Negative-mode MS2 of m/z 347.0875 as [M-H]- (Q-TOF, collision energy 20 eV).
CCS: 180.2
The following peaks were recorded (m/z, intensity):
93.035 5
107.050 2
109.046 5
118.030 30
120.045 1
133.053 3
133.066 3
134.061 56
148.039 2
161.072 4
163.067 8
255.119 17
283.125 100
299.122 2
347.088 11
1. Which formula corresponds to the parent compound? C17H17FN2O3S
2. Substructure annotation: sulfonamide, benzene ring, aryl fluoride
3. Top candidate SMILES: O=S(=O)(Cc1noc2ccccc12)NCCCc1cccc(F)c1
